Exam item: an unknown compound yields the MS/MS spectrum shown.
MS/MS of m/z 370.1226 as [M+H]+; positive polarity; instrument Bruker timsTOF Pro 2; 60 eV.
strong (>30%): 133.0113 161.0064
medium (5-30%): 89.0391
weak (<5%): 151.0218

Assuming [M+H]+, what neutral mass results? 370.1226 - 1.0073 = 369.1153 Da.
102 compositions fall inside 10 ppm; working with C19H19N3O3S (+1.7 ppm; RDBE 12).
Interpretation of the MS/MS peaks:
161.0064 C9H5OS+, loss of C10H15N3O2
133.0113 C8H5S+, loss of C11H15N3O3
Suggested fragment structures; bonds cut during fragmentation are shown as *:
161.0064 *C(=O)c1ccc2sccc2c1
133.0113 *c1ccc2sccc2c1
The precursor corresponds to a C19H19N3O3S species with structure CC1OCCN(C(=O)c2ccc3sccc3c2)C1c1nc(C2CC2)no1.
